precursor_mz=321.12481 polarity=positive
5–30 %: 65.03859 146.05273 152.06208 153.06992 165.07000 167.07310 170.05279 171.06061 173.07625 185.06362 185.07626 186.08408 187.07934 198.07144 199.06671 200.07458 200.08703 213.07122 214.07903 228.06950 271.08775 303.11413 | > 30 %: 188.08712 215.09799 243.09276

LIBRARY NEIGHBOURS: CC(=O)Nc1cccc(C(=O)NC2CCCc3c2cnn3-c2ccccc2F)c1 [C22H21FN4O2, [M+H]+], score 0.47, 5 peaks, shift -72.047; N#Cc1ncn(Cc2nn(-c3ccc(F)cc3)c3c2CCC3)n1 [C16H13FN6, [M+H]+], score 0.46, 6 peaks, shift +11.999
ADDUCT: [M+H]+
NEUTRAL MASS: 320.1172
FORMULA: C16H17FN2O4
GROUPS: ester, alcohol, methoxy, benzene ring, pyrazole, aryl fluoride
NAME: methyl 4-(3-fluorophenyl)-3,6-dihydroxy-6-methyl-4,5,6,7-tetrahydro-1H-indazole-5-carboxylate
SMILES: COC(=O)C1C(c2cccc(F)c2)c2c([nH][nH]c2=O)CC1(C)O
INSTRUMENT: Orbitrap ID-X, MSn scans merged into one pseudo-MS2
COLLISION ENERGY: NCE 20/30/40/60 merged
